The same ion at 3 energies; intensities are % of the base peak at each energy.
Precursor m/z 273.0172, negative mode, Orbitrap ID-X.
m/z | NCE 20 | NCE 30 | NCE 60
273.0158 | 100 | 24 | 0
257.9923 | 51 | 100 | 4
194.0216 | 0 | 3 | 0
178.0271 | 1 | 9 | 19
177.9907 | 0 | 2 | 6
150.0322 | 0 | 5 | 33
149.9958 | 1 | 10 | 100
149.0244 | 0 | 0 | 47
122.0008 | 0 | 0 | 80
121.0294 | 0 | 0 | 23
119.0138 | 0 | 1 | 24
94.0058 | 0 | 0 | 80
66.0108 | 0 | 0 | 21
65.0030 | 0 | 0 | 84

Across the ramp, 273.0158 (C11H10ClO6-) is the base peak at the low end and 149.9958 (C7H2O4-) at the high end.
1. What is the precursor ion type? [M-H]-
2. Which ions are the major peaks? 257.9923 C10H7ClO6-, 178.0271 C9H6O4-, 150.0322 C8H6O3-, 149.9958 C7H2O4-, 149.0244 C8H5O3-, 122.0008 C6H2O3-, 121.0294 C7H5O2-, 119.0138 C7H3O2-
3. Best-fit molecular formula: C11H11ClO6
4. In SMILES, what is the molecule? COc1c(O)c(Cl)c2c(c1O)C(=O)OC(C)C2O
